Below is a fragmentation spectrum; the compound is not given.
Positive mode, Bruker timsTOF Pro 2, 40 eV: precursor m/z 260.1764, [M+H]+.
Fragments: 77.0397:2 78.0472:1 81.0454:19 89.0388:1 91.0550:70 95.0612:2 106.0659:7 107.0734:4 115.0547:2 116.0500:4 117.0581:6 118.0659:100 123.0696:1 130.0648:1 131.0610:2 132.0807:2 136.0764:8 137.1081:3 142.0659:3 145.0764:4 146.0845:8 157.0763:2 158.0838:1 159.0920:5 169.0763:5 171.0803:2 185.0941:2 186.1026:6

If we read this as [M+H]+, the neutral should be 260.1764 - 1.0073 = 259.1691 Da.
With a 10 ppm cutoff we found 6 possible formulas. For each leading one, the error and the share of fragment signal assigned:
C12H22FN3O2 -1.9 ppm, 12%
C15H21N3O +2.6 ppm, 97%
C8H18FN9 +8.5 ppm, 57%
The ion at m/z 136.0764 discriminates the candidates: C15H21N3O gives C8H10NO+, while C8H18FN9 offers no subformula.
Assigned: C15H21N3O; ppm error +2.6; rings + double bonds 7.
Fragment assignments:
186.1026 C11H12N3+, loss of C4H10O
169.0763 C11H9N2+, loss of C4H13NO
136.0764 C8H10NO+, loss of C7H12N2
118.0659 C8H8N+, loss of C7H14N2O
117.0581 C8H7N+, loss of C7H15N2O
107.0734 C7H9N+, loss of C8H13N2O
106.0659 C7H8N+, loss of C8H14N2O
91.0550 C7H7+, loss of C8H15N3O; benzyl/tropylium
81.0454 C4H5N2+, loss of C11H17NO
Hence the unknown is CC(C)Cn1cc(CNc2cccc(CO)c2)cn1, corresponding to C15H21N3O.
